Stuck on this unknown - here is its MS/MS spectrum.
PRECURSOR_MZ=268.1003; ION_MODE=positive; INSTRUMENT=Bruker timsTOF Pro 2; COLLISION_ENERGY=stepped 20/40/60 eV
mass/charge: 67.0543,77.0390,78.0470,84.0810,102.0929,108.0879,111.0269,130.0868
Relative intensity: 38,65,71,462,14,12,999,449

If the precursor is [M+H]+, then M = 268.1003 - 1.0073 = 267.0930 Da.
Elemental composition C13H17NO3S (+0.4 ppm, RDBE 6), picked from 19 formulas within 10 ppm.
The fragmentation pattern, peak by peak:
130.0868 C6H12NO2+, loss of C7H6OS
111.0269 C6H7S+, loss of C7H11NO3
84.0810 C5H10N+, loss of C8H8O3S
67.0543 C5H7+, loss of C8H11NO3S
Matched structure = 2-[N-cyclopropyl-2-(5-methylthiophen-2-yl)acetamido]propanoic acid, C13H17NO3S, Cc1ccc(CC(=O)N(C2CC2)C(C)C(=O)O)s1
